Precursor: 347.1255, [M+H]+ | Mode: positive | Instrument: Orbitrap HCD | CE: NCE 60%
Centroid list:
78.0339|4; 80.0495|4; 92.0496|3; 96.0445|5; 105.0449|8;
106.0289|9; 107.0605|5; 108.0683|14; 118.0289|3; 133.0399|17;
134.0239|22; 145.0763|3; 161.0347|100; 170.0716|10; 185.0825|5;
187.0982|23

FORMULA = C18H14N6O2
FRAGMENTS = 187.0982 C10H11N4+, 185.0825 C10H9N4+, 170.0716 C10H8N3+, 161.0347 C8H5N2O2+, 133.0399 C7H5N2O+, 108.0683 C6H8N2+, 107.0605 C6H7N2+, 105.0449 C6H5N2+
GROUPS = amide; aniline nitrogen; benzene ring; furan; pyrazole; pyrimidine
SMILES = O=C(Nc1ccc(Nc2ncccn2)cc1)c1cn[nH]c1-c1ccco1
